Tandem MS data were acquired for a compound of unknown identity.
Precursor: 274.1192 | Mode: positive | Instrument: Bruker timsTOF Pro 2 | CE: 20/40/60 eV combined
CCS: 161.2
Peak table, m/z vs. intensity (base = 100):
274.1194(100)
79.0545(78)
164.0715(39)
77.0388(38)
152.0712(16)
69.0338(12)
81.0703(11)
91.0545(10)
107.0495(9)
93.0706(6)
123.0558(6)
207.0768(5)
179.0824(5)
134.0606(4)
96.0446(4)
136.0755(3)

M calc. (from [M+H]+): 274.1192 - 1.0073 = 273.1119 Da
Tolerance 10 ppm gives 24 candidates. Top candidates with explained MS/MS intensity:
C11H16FN3O4 -2.1 ppm, 98%
C14H15N3O3 +2.1 ppm, 100%
C9H16ClN7O +5.3 ppm, 100%
C8H16N7O2P +5.9 ppm, 100%
Tied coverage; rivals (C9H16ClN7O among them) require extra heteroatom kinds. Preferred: C14H15N3O3, +2.1 ppm, RDBE 9.
Interpreting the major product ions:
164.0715 C9H10NO2+, loss of C5H6N2O
152.0712 C8H10NO2+, loss of C6H6N2O
91.0545 C7H7+, loss of C7H9N3O3
81.0703 C6H9+, loss of C8H7N3O3
79.0545 C6H7+, loss of C8H9N3O3
77.0388 C6H5+, loss of C8H11N3O3
69.0338 C4H5O+, loss of C10H11N3O2
Substructure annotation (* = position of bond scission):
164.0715 *CN1C(=O)C2CC=CCC2C1=O
152.0712 *N1C(=O)C2CC=CCC2C1=O
81.0703 *C1CC=CCC1*
79.0545 *C1CC=CCC1*
The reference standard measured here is 2-[(5-cyclopropyl-1,2,4-oxadiazol-3-yl)methyl]-2,3,3a,4,7,7a-hexahydro-1H-isoindole-1,3-dione, C14H15N3O3, O=C1C2CC=CCC2C(=O)N1Cc1noc(C2CC2)n1.
